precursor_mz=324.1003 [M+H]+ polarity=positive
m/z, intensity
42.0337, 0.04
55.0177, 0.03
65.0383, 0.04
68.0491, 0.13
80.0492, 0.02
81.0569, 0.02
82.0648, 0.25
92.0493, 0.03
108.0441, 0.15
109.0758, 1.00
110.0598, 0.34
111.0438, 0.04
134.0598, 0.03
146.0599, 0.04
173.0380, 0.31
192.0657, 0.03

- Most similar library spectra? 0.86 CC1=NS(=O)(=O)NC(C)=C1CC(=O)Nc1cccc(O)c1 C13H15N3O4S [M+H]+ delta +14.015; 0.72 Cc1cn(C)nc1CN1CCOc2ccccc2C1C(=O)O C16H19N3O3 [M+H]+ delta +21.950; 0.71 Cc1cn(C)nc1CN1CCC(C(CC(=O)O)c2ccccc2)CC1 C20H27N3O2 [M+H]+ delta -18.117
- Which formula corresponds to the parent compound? C14H17N3O4S
- Please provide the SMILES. CC1=NS(=O)(=O)NC(C)=C1CCC(=O)Nc1ccc(O)cc1
- Which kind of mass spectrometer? Orbitrap ID-X
- Energy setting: 60% (normalized)
